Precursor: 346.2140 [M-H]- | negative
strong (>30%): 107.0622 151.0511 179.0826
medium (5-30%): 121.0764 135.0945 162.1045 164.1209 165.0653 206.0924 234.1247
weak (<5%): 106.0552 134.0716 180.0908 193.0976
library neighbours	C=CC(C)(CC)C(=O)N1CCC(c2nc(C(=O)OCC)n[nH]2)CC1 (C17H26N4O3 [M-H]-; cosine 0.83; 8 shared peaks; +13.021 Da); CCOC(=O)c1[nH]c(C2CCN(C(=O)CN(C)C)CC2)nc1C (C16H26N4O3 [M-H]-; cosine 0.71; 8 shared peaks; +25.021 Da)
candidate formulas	C19H29N3O3 (+1.1 ppm), C14H29F4N3O2 (+4.9 ppm), C12H26FN9O2 (+5.6 ppm); 18 CHNOPSFCl formulas within 10 ppm
formula	C19H29N3O3
precursor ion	C19H28N3O3-
name	ethyl 4-methyl-2-[1-(2,2,3-trimethylbut-3-enoyl)piperidin-4-yl]-1H-imidazole-5-carboxylate
smiles	C=C(C)C(C)(C)C(=O)N1CCC(c2nc(C)c(C(=O)OCC)[nH]2)CC1
instrument	Bruker timsTOF Pro 2
collision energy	60 eV
ccs	195.5
